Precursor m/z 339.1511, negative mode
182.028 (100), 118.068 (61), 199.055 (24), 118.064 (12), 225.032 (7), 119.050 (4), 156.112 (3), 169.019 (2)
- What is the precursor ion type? [M-H]-
- Candidate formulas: C15H21F5N2O (+2.9 ppm), C15H24N4O3S (+4.3 ppm), C13H26F2N4S2 (+4.9 ppm), C18H20F4N2 (+6.2 ppm); 45 CHNOPSFCl formulas within 10 ppm
- So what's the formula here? C15H24N4O3S
- Annotate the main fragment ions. 199.055 C8H11N2O2S-; 182.028 C8H8NO2S-; 156.112 C7H14N3O-; 118.068 C8H8N-
- What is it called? 3-(1-methylpiperidin-3-yl)-1-[2-(4-sulfamoylphenyl)ethyl]urea
- Inferred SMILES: CN1CCCC(NC(=O)NCCc2ccc(S(N)(=O)=O)cc2)C1
- MS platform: Bruker timsTOF Pro 2
- Which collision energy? 40 eV
- CCS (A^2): 180.2
